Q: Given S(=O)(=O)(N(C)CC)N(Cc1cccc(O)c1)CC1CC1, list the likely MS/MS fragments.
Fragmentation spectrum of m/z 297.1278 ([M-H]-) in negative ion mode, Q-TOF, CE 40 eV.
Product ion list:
tall:
133.021 [C4H7NO2S-],163.055 [C5H11N2O2S-],191.086 [C7H15N2O2S-]
medium:
63.963 [O2S-],106.042 [C7H6O-],107.051 [C7H7O-],134.028 [C4H8NO2S-],164.108 [C10H14NO-]
short:
64.971 [HO2S-],93.997 [CH4NO2S-]
CCS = 172.4
